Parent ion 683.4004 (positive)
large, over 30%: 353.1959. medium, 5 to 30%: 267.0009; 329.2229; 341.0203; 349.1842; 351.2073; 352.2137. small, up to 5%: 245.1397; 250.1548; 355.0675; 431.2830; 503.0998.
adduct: [2M+Na]+
formula: C18H26N4O2
fragments: 353.1959 C18H26N4NaO2+
smiles: C(COC)n1ccc(C(=O)N2CCCCCC2c2cccn2C)n1
name: 1-[1-(2-methoxyethyl)-1H-pyrazole-3-carbonyl]-2-(1-methyl-1H-pyrrol-2-yl)azepane
instrument: Bruker timsTOF Pro 2
collision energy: 20/40/60 eV combined
ccs: 245.1
